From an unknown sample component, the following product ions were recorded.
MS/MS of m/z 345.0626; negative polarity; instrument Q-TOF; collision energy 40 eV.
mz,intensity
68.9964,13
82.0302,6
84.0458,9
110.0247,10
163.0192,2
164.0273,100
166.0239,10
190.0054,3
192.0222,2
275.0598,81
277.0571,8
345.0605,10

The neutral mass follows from [M-H]- as 345.0626 + 1.0073 = 346.0699 Da.
Tolerance 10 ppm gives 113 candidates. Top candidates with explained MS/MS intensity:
C15H14ClF3N2O2 +0.8 ppm, 99%
C10H12ClFN8O3 -1.8 ppm, 100%
C12H11N8O3P +2.0 ppm, 100%
Explained-intensity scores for C15H14ClF3N2O2 and C12H11N8O3P are indistinguishable; the molecular formula is C15H14ClF3N2O2 (+0.8 ppm, RDBE 8).
Candidate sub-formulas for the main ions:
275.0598 C14H12ClN2O2-, loss of CHF3
164.0273 C9H7ClN-, loss of C6H6F3NO2
110.0247 C5H4NO2-, loss of C10H9ClF3N
84.0458 C4H6NO-, loss of C11H7ClF3NO
82.0302 C4H4NO-, loss of C11H9ClF3NO
68.9964 CF3-, loss of C14H13ClN2O2
Proposed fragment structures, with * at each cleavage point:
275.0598 *C1(O)CCN(C(=O)c2c(C)[nH]c3ccc(Cl)cc23)C1
164.0273 *c1c(C)[nH]c2ccc(Cl)cc12
110.0247 *C(=O)N1CCC(*)(O)C1
84.0458 *N1CCC(*)(O)C1
Our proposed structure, Cc1[nH]c2ccc(Cl)cc2c1C(=O)N1CCC(O)(C(F)(F)F)C1, matches the formula C15H14ClF3N2O2.
